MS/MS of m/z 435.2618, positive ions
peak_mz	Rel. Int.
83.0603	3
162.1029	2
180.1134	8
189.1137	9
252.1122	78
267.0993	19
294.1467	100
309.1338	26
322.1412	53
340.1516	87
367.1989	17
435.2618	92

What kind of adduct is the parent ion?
[M+H]+
Possible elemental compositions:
C20H39N2O6P (-0.1 ppm), C23H30N8O (+0.6 ppm), C23H38N4S2 (+1.7 ppm), C14H36ClFN8O4 (+3.0 ppm), C19H38N4O5S (-4.1 ppm); 37 CHNOPSFCl formulas within 5 ppm
Top-ranked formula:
C23H30N8O
What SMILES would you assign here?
CN(C)C(=O)c1cc2cnc(Nc3ccc(N4CCNCC4)cn3)nc2n1C1CCCC1
Can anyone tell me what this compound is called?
Ribociclib
MS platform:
Orbitrap ID-X
Energy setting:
merged NCE 20/45/60
